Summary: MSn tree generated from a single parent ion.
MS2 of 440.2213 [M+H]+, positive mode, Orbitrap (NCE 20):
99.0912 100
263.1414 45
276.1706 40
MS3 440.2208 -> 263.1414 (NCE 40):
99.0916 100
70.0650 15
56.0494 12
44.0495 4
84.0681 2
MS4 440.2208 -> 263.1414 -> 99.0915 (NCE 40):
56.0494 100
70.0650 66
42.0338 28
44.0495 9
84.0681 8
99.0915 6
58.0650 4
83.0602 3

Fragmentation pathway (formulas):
C22H27FN7O2+ -(C10H11NO2)-> C12H16FN6+ -(C7H5FN4)-> C5H11N2+
formula: C22H26FN7O2
smiles: C1CN(Cc2nnnn2-c2cccc(F)c2)CCN1C(=O)NCCc1ccc(OC)cc1
